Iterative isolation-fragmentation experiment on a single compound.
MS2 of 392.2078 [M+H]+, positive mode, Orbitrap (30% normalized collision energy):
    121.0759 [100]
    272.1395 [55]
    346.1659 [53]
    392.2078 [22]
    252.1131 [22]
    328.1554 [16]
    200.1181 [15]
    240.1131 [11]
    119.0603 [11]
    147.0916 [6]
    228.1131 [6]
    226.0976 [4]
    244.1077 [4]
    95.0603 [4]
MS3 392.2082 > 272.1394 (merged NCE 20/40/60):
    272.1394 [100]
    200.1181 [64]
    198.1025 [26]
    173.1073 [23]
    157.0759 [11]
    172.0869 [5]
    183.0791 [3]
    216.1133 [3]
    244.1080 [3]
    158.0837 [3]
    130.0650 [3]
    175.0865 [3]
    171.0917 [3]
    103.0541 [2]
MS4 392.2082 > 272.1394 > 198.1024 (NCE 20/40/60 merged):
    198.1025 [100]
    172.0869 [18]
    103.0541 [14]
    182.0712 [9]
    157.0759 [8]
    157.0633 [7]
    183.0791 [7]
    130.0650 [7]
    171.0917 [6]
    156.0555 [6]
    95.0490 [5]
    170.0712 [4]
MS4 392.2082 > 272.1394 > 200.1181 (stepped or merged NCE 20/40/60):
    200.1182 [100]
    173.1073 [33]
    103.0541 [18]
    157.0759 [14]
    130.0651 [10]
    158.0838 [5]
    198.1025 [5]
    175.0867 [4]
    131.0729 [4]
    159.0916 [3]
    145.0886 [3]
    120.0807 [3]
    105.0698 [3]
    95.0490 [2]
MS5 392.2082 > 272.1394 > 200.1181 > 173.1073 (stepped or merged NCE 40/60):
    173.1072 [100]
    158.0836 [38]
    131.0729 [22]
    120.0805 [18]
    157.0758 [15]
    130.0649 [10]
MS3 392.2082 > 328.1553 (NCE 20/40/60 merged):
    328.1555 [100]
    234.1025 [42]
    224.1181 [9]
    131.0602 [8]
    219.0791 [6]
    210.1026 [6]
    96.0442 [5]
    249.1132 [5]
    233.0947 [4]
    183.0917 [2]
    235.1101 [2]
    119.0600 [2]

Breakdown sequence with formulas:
C22H26N5O2+ -(C7H8N2)-> C15H18N3O2+ -(C3H6O2)-> C12H12N3+
C22H26N5O2+ -(C7H8N2)-> C15H18N3O2+ -(C3H4O2)-> C12H14N3+ -(CHN)-> C11H13N2+
C22H26N5O2+ -(C2H8O2)-> C20H18N5+
formula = C22H25N5O2
smiles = CCOC(=O)c1nc2cc(C)c(C)cc2nc1N1CCN(c2ccccn2)CC1
name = ETHYL 6,7-DIMETHYL-3-[4-(PYRIDIN-2-YL)PIPERAZIN-1-YL]QUINOXALINE-2-CARBOXYLATE
